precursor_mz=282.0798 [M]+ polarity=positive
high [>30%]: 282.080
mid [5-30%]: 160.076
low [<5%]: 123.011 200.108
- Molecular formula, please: C13H16NO4S+
- Main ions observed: 160.076 C10H10NO+, 123.011 C3H7O3S+
- Predicted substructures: methoxy, sulfonic acid, benzene ring, pyridine
- Candidate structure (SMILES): COc1ccc2c(ccc[n+]2CCCS(=O)(=O)O)c1
- Record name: 3-(6-methoxyquinolin-1-ium-1-yl)propane-1-sulfonic acid
- MS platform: Orbitrap ID-X
- Collision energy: NCE 20%
